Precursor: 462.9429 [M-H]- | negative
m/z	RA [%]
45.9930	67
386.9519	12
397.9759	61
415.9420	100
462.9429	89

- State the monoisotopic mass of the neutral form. 463.9514
- Formula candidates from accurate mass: C11H17Cl2F2O7PS2 (+0.7 ppm), C17HClF4N6O2S (-1.0 ppm), C13H4Cl2F6N4O4 (-2.6 ppm), C15H7Cl2F5O7 (+2.8 ppm), C20H3ClF2N6S2 (-3.3 ppm); 162 CHNOPSFCl formulas within 5 ppm
- What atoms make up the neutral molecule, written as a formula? C13H4Cl2F6N4O4
- What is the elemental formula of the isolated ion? C13H3Cl2F6N4O4-
- Chemical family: Trifluoromethylbenzenes
- Inferred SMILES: O=[N+]([O-])c1cc(C(F)(F)F)c(Cl)c([N+](=O)[O-])c1Nc1ncc(C(F)(F)F)cc1Cl
- Putative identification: Fluazinam
- MS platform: Orbitrap ID-X
- Collision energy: NCE 20
